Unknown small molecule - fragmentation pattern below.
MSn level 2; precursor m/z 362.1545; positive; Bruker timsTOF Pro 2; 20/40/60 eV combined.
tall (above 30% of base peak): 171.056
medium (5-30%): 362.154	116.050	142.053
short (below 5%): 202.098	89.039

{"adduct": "[M+H]+", "formula": "C18H23N3O3S", "smiles": "CN(C(=O)c1ccn(-c2ccccc2)n1)C1CCCCC1S(C)(=O)=O"}
